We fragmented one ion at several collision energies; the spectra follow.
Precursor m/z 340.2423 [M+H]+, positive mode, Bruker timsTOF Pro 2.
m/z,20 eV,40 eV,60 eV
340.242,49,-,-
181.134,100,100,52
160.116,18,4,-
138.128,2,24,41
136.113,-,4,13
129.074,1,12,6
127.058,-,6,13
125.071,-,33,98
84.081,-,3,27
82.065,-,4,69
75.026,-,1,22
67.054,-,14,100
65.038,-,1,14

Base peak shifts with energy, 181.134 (C10H17N2O+) first, then 67.054 (C5H7+) at the top of the ramp.
FORMULA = C18H33N3OS
SMILES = C=C(C)CN1CCC(NC(=O)N(C)C2CCC(SCC)C2)CC1
